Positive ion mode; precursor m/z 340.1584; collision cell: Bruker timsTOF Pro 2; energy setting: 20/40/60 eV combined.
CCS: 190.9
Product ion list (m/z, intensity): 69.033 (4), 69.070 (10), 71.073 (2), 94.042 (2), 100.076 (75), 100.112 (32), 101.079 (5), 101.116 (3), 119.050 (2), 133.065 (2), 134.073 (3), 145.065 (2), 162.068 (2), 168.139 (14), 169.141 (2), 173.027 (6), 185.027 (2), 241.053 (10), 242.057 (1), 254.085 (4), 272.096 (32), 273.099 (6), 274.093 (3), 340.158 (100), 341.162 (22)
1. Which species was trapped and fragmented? [M+H]+
2. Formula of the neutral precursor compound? C17H25NO4S
3. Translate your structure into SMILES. C(CCC(=O)N(C)C(C)C1CC1)Oc1ccc(S(C)(=O)=O)cc1
